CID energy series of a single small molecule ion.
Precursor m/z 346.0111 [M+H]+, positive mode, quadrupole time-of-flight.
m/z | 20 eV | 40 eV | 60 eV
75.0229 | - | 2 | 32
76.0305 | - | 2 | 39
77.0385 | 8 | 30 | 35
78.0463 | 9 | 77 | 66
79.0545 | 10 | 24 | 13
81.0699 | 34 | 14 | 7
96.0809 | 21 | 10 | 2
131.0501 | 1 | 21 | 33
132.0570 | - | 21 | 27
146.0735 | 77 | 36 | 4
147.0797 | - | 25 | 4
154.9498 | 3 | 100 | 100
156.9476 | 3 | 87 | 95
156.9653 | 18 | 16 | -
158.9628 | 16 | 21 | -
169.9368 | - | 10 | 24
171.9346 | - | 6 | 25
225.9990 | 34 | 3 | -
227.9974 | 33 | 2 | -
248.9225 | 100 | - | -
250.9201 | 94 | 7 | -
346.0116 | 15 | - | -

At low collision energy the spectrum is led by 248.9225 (C7H6BrO3S+); at high energy, 154.9498 (C6H4Br+) takes over.
1. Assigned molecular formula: C13H16BrNO3S
2. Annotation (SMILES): C=CCN(CC=C)S(=O)(=O)c1cc(Br)ccc1OC
